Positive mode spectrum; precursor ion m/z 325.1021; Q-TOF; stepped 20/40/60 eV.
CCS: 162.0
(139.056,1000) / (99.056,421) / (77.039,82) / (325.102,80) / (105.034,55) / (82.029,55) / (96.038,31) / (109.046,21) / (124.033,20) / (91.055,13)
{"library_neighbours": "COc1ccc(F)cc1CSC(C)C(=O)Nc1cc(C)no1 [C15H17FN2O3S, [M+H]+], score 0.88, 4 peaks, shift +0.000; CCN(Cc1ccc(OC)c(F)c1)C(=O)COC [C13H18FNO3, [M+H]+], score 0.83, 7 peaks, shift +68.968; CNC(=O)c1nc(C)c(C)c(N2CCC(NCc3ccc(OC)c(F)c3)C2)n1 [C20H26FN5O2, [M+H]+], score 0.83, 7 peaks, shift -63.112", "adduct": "[M+H]+", "candidate_formulas": "C8H17FN8OS2 (-0.8 ppm), C15H17FN2O3S (+1.3 ppm), C12H19Cl2FN4O (+8.7 ppm); 74 CHNOPSFCl formulas within 10 ppm", "formula": "C15H17FN2O3S", "fragments": "139.056 C8H8FO+, 99.056 C4H7N2O+, 77.039 C6H5+", "smiles": "COc1ccc(CSC(C)C(=O)Nc2cc(C)no2)cc1F", "name": "2-{[(3-fluoro-4-methoxyphenyl)methyl]sulfanyl}-N-(3-methyl-1,2-oxazol-5-yl)propanamide"}
